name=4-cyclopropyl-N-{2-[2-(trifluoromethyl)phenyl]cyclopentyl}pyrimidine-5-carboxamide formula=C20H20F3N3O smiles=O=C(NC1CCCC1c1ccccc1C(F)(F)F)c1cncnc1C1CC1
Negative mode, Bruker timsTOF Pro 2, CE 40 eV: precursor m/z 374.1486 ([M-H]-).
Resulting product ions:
**s (over 30%)** 119.061 [C7H7N2-]
**m (5 to 30%)** 374.148 [C20H19F3N3O-], 159.042 [C8H6F3-], 117.046 [C7H5N2-]
**w (up to 5%)** 93.046 [C5H5N2-]
Ion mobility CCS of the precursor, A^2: 184.6
